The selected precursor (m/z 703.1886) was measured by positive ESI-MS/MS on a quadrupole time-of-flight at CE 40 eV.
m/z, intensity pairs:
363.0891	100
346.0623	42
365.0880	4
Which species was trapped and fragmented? [2M+Na]+. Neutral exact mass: 340.0994. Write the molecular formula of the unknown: C17H16N4O2S. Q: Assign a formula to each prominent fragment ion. 346.0623 C17H13N3NaO2S+.
